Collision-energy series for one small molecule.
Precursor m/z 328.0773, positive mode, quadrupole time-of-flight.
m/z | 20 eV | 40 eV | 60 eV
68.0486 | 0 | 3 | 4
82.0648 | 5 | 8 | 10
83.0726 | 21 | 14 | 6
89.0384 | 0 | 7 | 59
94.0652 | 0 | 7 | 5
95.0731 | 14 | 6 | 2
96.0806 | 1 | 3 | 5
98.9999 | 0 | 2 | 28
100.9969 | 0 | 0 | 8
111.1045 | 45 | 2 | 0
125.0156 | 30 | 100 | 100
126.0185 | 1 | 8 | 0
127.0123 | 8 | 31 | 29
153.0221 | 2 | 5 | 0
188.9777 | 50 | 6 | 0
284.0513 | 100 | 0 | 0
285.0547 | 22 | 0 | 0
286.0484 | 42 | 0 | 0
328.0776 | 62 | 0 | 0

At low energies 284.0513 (C13H15ClNO2S+) dominates the spectrum; 125.0156 (C7H6Cl+) does so at high energies.
1. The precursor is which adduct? [M+H-NH3]+
2. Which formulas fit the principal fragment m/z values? 284.0513 C13H15ClNO2S+, 188.9777 C7H6ClO2S+, 125.0156 C7H6Cl+, 111.1045 C7H13N+, 95.0731 C6H9N+, 89.0384 C7H5+, 83.0726 C5H9N+
3. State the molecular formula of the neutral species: C15H21ClN2O3S
4. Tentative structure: Cc1cc(Cl)ccc1S(=O)(=O)N1CCCC(CC(N)=O)CC1
